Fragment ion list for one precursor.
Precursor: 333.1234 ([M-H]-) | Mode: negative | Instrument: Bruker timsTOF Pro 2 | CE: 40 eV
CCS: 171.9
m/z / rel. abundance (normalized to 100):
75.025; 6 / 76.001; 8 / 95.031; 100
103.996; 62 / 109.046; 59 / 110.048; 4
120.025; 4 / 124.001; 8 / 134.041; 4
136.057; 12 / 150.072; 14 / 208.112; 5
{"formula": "C15H18F4N2O2", "smiles": "O=C(NCC(F)(F)F)N(Cc1cccc(F)c1)CC1CCCO1", "name": "1-[(3-fluorophenyl)methyl]-1-[(oxolan-2-yl)methyl]-3-(2,2,2-trifluoroethyl)urea"}
